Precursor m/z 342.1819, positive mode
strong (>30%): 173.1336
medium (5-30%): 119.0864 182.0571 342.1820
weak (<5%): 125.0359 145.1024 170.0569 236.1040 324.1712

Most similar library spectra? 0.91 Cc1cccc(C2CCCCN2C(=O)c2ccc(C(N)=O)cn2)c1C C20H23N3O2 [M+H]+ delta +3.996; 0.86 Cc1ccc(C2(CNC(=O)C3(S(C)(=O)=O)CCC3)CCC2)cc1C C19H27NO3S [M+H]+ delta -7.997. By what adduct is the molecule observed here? [M+H]+. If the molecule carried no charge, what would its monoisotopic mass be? 341.1739. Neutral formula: C19H23N3O3. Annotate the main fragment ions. 236.1040 C11H14N3O3+; 182.0571 C7H8N3O3+; 173.1336 C13H17+; 119.0864 C9H11+. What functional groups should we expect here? carboxylic acid, amide, benzene ring, piperidine, pyrazole. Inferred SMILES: Cc1cccc(C2CCCCN2C(=O)Cn2cc(C(=O)O)cn2)c1C. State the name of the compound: 1-{2-[2-(2,3-dimethylphenyl)piperidin-1-yl]-2-oxoethyl}-1H-pyrazole-4-carboxylic acid. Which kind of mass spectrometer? Bruker timsTOF Pro 2. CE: 20 eV. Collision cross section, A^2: 181.7.
